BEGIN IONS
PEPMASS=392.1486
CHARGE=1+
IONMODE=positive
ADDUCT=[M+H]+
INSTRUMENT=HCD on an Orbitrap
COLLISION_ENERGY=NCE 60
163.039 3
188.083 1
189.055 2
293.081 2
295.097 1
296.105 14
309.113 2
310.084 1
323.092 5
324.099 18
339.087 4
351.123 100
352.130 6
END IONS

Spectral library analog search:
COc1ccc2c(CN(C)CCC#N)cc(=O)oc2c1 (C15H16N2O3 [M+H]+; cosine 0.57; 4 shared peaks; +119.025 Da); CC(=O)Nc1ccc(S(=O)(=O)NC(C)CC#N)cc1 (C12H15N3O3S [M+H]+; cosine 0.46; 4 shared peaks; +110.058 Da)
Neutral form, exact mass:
391.1420
Give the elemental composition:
C23H21NO5
Which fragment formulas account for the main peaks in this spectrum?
352.130 C21H20O5+; 351.123 C21H19O5+; 324.099 C19H16O5+; 323.092 C19H15O5+; 296.105 C18H16O4+
Which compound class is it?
Isoflavonoids / Isoflav-2-enes
Which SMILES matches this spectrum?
CCc1cc2c(=O)c(-c3ccc4c(c3)OCCCO4)c(C)oc2cc1OCC#N
